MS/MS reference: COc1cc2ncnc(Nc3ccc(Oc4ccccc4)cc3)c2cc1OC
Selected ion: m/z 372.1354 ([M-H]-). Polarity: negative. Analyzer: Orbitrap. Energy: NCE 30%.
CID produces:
328.1077 3
342.0867 36
356.1024 14
357.1101 100
372.1336 37
